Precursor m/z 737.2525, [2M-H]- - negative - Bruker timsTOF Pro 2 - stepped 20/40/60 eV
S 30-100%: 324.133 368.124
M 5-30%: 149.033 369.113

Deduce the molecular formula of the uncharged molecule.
C17H18F3N3O3
Ion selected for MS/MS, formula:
C34H35F6N6O6-
Major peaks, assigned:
324.133 C16H17F3N3O-, 149.033 C5H4F3N2-
Suggested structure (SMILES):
Cc1cn(C(C)(C)C(=O)Nc2cccc(CC(=O)O)c2)nc1C(F)(F)F
